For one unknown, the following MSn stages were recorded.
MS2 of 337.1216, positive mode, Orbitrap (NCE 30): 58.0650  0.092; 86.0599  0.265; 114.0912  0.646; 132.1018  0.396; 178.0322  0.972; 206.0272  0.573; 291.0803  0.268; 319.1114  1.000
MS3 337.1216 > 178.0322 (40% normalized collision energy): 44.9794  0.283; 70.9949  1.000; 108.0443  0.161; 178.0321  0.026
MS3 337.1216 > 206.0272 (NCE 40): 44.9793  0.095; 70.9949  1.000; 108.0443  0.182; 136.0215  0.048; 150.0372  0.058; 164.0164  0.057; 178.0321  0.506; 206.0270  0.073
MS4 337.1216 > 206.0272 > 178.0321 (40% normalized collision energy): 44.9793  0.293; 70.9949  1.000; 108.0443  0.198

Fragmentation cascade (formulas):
C16H21N2O4S+ -(C7H13NO3)-> C9H8NOS+
C16H21N2O4S+ -(C6H13NO2)-> C10H8NO2S+ -(CO)-> C9H8NOS+
adduct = [M+H]+
formula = C16H20N2O4S
smiles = Cc1ccc(-c2nc(CC(=O)N3CCOCC3CCO)cs2)o1
